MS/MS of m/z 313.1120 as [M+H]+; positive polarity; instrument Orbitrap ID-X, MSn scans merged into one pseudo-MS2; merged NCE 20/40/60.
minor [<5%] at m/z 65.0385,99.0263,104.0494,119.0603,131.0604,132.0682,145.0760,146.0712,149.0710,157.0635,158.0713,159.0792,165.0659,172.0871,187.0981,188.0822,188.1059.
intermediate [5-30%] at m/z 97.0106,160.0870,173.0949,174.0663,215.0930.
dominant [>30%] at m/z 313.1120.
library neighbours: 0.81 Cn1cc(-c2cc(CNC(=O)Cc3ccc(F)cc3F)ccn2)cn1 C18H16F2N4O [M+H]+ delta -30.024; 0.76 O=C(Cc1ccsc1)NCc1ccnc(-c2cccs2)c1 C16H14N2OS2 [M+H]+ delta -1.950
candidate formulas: C16H16N4OS (+0.8 ppm), C8H17F5N4OS (+1.3 ppm), C13H17FN4O2S (-2.9 ppm); 24 CHNOPSFCl formulas within 5 ppm
formula: C16H16N4OS
smiles: Cn1cc(-c2cc(CNC(=O)Cc3cccs3)ccn2)cn1
